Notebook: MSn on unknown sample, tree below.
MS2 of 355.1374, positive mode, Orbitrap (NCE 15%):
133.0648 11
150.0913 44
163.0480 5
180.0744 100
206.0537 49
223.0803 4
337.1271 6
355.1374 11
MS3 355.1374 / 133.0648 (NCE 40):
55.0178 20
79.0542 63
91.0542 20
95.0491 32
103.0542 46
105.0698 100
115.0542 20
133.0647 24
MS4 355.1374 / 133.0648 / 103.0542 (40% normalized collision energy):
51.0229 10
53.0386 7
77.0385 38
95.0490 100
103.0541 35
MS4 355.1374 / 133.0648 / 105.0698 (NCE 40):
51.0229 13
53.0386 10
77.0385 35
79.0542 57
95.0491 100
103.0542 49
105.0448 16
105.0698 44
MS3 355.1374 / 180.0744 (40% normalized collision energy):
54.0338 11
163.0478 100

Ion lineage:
C16H18F3N4O2+, minus C7H9F3N4O gives C9H9O+, minus CH2O gives C8H7+
C16H18F3N4O2+, minus C7H9F3N4O gives C9H9O+, minus CO gives C8H9+
C16H18F3N4O2+, minus C10H9NO2 gives C6H9F3N3+
adduct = [M+H]+
formula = C16H17F3N4O2
smiles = O=C(NCc1nccn1CC(F)(F)F)NC1c2ccccc2CC1O
